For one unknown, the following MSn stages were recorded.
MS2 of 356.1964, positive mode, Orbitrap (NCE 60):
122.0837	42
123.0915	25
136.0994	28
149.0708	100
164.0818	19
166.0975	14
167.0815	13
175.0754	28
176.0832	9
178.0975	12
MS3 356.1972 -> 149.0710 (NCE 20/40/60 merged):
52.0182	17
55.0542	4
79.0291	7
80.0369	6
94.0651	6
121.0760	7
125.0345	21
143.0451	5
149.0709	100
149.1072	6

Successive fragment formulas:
C20H26N3O3+ -(C12H17NO2)-> C8H9N2O+
ADDUCT	[M+H]+
FORMULA	C20H25N3O3
SMILES	COc1ccc(C2CCCN2C(=O)c2cnc3n2CCCC3)c(OC)c1
